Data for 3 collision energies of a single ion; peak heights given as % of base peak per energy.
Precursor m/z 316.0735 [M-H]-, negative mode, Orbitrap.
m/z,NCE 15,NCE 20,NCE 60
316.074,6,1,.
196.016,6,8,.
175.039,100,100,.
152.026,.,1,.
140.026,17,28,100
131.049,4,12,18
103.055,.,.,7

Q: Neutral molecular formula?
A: C17H16ClNO3
Q: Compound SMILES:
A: Cc1c(Cl)cccc1NC(CC(=O)c1ccccc1)C(=O)O
